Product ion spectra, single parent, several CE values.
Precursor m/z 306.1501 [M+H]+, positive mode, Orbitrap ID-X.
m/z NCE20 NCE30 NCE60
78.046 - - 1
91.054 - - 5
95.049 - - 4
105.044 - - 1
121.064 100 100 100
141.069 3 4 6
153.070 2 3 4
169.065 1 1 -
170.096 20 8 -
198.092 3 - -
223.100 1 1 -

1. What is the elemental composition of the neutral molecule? C20H19NO2
2. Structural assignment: COc1ccc(CNC(=O)Cc2cccc3ccccc23)cc1
3. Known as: N-(4-methoxybenzyl)-2-(1-naphthyl)acetamide
